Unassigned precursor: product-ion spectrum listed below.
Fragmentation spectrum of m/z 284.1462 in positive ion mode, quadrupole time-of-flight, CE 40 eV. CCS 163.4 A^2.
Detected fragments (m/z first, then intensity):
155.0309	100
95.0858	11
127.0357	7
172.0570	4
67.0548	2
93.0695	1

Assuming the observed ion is [M+H]+, M is 284.1462 - 1.0073 = 283.1389 Da.
Elemental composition C15H19F2NO2 (+1.9 ppm, RDBE 6), picked from 17 formulas within 10 ppm.
Annotated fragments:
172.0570 C8H8F2NO+, loss of C7H12O
155.0309 C8H5F2O+, loss of C7H15NO
127.0357 C7H5F2+, loss of C8H15NO2
95.0858 C7H11+, loss of C8H9F2NO2
Proposed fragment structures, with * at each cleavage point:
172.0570 *NC(=O)c1cc(C)c(F)cc1F
155.0309 *C(=O)c1cc(C)c(F)cc1F
127.0357 *c1cc(C)c(F)cc1F
95.0858 *CC1CCCC(*)C1
Taken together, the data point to 2,4-difluoro-N-[(3-hydroxycyclohexyl)methyl]-5-methylbenzamide (C15H19F2NO2; Cc1cc(C(=O)NCC2CCCC(O)C2)c(F)cc1F).
